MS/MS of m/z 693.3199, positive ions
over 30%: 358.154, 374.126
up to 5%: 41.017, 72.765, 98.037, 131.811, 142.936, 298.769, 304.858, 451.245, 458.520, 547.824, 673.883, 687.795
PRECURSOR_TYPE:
[2M+Na]+
Monoisotopic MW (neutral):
335.1645
Predicted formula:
C17H22FN3O3
Elemental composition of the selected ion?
C34H44F2N6NaO6+
Write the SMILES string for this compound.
COc1cccc(F)c1C(C)NC(=O)N1CC(NC(=O)C2CC2)C1
MS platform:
Bruker timsTOF Pro 2
Energy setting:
20 eV
CCS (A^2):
243.6
